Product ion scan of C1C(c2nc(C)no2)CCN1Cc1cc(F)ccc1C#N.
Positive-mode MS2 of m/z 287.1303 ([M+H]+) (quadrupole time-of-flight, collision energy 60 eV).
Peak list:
Peak m/z,INTENSITY,Annotation
134.040,1.00,C8H5FN+
107.030,0.85,C7H4F+
83.028,0.11,
68.050,0.05,C4H6N+
109.045,0.04,C7H6F+
136.055,0.04,C8H7FN+
81.014,0.04,
114.034,0.02,C8H4N+
185.064,0.02,C12H8FN+
69.034,0.02,
Ion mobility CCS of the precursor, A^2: 165.2
